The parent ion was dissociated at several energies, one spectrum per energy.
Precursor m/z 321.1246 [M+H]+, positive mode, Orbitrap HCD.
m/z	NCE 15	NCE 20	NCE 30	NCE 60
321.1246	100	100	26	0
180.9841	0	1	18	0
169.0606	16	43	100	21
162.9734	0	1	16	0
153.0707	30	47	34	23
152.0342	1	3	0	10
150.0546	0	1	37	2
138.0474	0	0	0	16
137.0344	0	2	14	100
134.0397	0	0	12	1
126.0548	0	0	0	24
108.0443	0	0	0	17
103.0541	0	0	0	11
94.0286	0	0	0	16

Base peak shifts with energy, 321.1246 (C16H18FN2O4+) first, then 137.0344 (C6H5N2O2+) at the top of the ramp.
Fragments: 169.0606 C7H9N2O3+, 153.0707 C9H10FO+, 152.0342 C7H6NO3+, 150.0546 C8H8NO2+, 138.0474 C8H7FO+, 137.0344 C6H5N2O2+, 134.0397 C8H5FN+, 126.0548 C6H8NO2+
Formula: C16H17FN2O4
Smiles: COc1ccc(C(C)NC(=O)c2c[nH]c(=O)cc2OC)cc1F
